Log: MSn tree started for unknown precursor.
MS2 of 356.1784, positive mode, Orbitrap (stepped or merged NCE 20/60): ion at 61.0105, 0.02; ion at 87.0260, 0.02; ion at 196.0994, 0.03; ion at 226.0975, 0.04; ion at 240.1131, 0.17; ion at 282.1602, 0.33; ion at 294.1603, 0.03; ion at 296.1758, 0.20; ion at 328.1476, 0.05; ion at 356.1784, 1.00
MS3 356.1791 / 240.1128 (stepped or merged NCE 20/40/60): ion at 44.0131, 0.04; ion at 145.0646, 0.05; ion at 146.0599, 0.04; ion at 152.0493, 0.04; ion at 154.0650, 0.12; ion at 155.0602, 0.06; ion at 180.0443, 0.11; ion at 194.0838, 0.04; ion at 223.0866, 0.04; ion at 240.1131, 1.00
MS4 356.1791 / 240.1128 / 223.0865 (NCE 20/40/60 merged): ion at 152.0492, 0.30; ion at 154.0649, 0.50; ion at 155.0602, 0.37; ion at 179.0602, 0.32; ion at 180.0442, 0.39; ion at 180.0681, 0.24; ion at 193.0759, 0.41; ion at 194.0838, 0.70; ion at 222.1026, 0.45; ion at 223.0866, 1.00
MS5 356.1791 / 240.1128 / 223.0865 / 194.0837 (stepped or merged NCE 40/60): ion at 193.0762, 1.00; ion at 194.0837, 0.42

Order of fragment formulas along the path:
C20H26N3OS+, minus C6H12S gives C14H14N3O+, minus H3N gives C14H11N2O+, minus CHO gives C13H10N2+
adduct	[M+H]+
formula	C20H25N3OS
name	N-(BUTAN-2-YL)-4-[6-(THIOMORPHOLIN-4-YL)PYRIDIN-3-YL]BENZAMIDE
smiles	C1CSCCN1c1ccc(-c2ccc(C(=O)NC(C)CC)cc2)cn1
